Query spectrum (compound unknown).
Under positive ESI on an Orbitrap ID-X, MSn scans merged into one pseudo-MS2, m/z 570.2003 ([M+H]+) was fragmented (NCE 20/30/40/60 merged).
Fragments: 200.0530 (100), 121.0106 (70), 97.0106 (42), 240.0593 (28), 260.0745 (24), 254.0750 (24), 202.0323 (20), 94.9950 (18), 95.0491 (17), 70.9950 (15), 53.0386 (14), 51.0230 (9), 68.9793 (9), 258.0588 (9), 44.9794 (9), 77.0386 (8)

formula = C31H31N5O2S2
smiles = COCCCc1sc(-c2ccccc2)nc1C(=O)Nc1ccccc1-c1nc2cc(CN3CCCC3)cnc2s1
